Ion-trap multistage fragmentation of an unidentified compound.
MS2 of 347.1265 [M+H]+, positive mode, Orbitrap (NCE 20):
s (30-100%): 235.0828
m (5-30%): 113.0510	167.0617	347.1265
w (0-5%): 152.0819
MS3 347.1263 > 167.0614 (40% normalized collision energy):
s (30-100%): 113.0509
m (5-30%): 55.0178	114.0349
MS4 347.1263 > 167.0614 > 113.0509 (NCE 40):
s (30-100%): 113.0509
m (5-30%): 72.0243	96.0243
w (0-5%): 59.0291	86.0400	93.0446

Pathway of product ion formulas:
C15H16FN6O3+ -(C7H8N4O2)-> C8H8FN2O+ -(C3H2O)-> C5H6FN2+
{"formula": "C15H15FN6O3", "smiles": "Cn1c(=O)c2c(ncn2CCC(=O)Nc2ccncc2F)n(C)c1=O"}
